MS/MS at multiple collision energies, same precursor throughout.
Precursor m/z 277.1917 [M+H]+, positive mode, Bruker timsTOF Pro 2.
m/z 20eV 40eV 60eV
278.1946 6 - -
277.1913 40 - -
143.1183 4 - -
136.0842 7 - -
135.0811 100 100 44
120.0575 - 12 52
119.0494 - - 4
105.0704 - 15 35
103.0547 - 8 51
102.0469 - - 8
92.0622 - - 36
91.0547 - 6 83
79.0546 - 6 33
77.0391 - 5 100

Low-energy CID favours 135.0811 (C9H11O+), whereas high-energy CID favours 77.0391 (C6H5+).
Formula: C16H24N2O2
Smiles: COc1cc(CN2CCCC(CC(N)=O)C2)ccc1C
